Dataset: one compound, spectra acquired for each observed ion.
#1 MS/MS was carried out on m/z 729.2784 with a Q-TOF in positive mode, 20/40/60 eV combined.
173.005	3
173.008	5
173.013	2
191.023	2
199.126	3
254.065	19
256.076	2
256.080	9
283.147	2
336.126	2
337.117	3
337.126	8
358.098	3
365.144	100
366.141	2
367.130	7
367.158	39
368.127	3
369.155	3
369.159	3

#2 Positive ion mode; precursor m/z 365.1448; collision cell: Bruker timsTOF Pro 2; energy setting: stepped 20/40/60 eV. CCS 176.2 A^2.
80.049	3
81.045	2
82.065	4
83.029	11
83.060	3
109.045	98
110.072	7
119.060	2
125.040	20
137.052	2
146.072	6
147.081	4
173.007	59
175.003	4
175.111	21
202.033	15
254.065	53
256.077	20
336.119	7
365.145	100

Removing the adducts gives 364.1356 from 729.2784 as [2M+H]+; 364.1375 from 365.1448 as [M+H]+.
{"formula": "C17H21FN4O2S", "fragments": "from the [2M+H]+ precursor, 365.144 C17H22FN4O2S+, 254.065 C12H13FNO2S+", "smiles": "n1cc2c(n1C1CCN(S(=O)(=O)c3cccc(C)c3F)CC1)CNC2"}
